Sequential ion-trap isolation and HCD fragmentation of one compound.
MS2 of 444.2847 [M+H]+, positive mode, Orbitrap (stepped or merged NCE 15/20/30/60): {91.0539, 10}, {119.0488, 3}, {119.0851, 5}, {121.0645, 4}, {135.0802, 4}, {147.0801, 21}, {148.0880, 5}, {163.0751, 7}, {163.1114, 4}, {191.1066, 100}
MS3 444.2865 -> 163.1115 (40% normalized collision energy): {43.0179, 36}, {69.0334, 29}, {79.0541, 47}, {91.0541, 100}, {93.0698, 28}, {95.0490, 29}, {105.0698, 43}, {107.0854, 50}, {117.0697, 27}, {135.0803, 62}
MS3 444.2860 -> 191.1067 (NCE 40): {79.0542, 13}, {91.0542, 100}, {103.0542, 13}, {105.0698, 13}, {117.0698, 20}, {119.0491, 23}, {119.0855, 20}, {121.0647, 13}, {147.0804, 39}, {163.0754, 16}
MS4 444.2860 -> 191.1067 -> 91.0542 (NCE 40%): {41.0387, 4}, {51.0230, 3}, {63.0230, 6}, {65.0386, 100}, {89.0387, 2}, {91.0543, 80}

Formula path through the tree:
C25H38N3O4+ -(C14H23N3O3)-> C11H15O+
C25H38N3O4+ -(C13H23N3O2)-> C12H15O2+ -(C5H8O2)-> C7H7+
Formula: C25H37N3O4
Smiles: CCOc1cc2c(cc1CNC(=O)N1CCC(CC(=O)NC3CCCC3)CC1)OC(C)C2
